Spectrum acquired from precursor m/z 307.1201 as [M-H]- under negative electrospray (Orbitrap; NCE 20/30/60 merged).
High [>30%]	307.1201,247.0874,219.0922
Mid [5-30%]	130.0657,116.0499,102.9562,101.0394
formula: C17H16N4O2
smiles: COc1ccccc1NC(=O)Cn1cc(-c2ccccc2)nn1
